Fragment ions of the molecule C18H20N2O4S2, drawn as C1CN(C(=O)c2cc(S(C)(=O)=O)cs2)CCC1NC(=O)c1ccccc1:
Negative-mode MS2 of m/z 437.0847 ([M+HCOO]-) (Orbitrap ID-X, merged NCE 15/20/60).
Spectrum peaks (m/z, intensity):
mz,intensity
41.998,5
44.998,35
63.962,13
78.985,29
97.011,2
113.006,5
120.045,4
146.061,2
160.973,20
391.079,100
